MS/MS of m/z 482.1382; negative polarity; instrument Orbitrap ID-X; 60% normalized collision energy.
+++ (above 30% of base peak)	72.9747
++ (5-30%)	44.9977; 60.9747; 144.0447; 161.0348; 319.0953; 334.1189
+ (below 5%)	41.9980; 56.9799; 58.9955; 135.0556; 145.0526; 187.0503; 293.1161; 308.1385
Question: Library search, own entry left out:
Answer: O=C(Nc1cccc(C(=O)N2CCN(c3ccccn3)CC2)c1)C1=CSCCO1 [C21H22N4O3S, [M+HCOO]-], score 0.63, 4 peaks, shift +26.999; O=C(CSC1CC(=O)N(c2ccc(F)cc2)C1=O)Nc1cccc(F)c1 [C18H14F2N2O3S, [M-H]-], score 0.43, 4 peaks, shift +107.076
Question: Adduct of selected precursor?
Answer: [M+HCOO]-
Question: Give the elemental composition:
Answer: C23H23N3O4S
Question: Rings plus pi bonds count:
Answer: 14
Question: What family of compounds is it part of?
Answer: Benzenoids > Benzene and substituted derivatives
Question: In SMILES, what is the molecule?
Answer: COc1ccc2[nH]cc(CCNC(=O)c3ccc(NC(=O)C4=CSCCO4)cc3)c2c1
Question: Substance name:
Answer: N-(4-{[2-(5-METHOXY-1H-INDOL-3-YL)ETHYL]CARBAMOYL}PHENYL)-5,6-DIHYDRO-1,4-OXATHIINE-2-CARBOXAMIDE
